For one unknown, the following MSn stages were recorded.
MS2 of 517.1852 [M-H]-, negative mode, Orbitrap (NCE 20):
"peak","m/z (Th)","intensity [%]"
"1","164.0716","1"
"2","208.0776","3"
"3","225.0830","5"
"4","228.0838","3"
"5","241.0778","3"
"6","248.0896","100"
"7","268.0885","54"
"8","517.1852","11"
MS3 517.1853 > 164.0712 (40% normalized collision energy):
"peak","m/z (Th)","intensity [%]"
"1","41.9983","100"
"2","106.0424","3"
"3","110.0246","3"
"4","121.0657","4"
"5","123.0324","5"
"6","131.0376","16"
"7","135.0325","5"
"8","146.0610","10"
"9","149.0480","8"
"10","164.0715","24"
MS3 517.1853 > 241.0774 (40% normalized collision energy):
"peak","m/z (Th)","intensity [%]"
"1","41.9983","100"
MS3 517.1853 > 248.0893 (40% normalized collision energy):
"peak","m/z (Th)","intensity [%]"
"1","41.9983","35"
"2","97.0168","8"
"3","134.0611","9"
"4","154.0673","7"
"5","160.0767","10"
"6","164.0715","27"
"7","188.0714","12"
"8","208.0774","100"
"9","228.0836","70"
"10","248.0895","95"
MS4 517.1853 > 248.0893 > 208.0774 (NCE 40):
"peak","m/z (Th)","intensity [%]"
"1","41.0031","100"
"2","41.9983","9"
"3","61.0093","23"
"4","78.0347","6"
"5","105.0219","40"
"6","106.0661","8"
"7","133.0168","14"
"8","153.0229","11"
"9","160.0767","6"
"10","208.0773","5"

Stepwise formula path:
C26H25F4N4O3- -(C17H15F4N3O)-> C9H10NO2-
Candidate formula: C26H26F4N4O3. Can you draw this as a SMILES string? NC(=O)C(CC1CC1)C(CCC(F)(F)F)C(=O)NC1N=C(c2ccccc2)c2cccc(F)c2NC1=O.
